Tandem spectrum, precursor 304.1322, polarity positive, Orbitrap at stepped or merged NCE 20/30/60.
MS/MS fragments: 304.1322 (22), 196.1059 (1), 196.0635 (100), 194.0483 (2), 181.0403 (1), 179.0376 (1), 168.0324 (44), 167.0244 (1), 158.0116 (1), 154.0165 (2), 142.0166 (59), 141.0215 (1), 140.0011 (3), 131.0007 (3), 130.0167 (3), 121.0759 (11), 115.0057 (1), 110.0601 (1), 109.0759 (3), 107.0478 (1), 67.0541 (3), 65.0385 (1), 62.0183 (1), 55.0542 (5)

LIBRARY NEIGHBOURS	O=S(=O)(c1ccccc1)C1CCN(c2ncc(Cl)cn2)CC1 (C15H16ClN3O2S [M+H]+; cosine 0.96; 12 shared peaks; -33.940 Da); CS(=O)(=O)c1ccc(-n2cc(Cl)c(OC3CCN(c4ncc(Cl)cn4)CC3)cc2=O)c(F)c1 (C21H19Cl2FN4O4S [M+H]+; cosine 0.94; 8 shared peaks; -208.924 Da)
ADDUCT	[M+H]+
FORMULA	C15H18ClN5
FRAGMENTS	196.0635 C9H11ClN3+; 168.0324 C7H7ClN3+; 142.0166 C5H5ClN3+
